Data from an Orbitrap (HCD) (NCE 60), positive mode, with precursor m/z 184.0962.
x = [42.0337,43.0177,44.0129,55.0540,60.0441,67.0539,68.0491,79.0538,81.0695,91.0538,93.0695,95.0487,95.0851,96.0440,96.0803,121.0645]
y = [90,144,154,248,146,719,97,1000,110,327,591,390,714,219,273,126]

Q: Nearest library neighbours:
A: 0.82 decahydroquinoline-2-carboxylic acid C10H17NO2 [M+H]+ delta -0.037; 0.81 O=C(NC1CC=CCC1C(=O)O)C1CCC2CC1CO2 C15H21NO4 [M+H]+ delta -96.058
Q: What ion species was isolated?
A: [M+H]+
Q: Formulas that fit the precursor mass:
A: C4H14ClN5O (+1.3 ppm), C7H15F2NS (-2.2 ppm), C9H13NO3 (-3.4 ppm)
Q: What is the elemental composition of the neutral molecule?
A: C9H13NO3
Q: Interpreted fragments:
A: 95.0851 C7H11+, 95.0487 C6H7O+, 93.0695 C7H9+, 79.0538 C6H7+, 67.0539 C5H7+
Q: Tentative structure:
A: O=C1CC2CCC(C(=O)O)CC2N1
